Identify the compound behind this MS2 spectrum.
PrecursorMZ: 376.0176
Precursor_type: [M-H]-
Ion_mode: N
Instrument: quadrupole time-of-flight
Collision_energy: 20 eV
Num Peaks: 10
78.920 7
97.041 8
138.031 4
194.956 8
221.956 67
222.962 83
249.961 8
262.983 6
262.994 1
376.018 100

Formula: C13H12BrN7O2
Smiles: CNC(=O)Cc1noc(Cn2nnc(-c3ccc(Br)cc3)n2)n1
